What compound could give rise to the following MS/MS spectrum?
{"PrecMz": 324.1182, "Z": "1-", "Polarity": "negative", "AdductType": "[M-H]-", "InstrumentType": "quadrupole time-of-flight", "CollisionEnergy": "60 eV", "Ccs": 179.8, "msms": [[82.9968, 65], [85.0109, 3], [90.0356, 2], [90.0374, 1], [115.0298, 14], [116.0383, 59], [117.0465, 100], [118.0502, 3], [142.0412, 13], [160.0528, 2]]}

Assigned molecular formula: C18H19N3OS
Suggested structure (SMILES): O=C(NC(c1cccs1)C1CCCC1)c1cccc2cn[nH]c12
Known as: N-[cyclopentyl(thiophen-2-yl)methyl]-1H-indazole-7-carboxamide
